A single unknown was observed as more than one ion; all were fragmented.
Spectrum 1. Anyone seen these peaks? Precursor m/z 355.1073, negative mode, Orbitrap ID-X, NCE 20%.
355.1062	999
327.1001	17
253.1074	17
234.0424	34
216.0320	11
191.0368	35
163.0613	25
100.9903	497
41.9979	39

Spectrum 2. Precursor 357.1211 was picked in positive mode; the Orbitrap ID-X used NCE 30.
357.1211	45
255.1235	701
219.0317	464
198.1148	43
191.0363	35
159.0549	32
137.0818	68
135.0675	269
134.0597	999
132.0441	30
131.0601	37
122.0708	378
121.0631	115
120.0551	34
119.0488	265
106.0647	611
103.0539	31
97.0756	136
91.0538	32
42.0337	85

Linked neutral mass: 356.1146 from 355.1073 as [M-H]-, 356.1138 from 357.1211 as [M+H]+
Question: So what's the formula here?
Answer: C17H17ClN6O
Question: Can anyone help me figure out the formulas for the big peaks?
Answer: from the [M-H]- precursor, 100.9903 C3H2ClN2-, 41.9979 CNO-
Question: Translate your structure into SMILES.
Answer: Cc1nn(C)cc1C=NNC(=O)c1ccc(Cn2cc(Cl)cn2)cc1
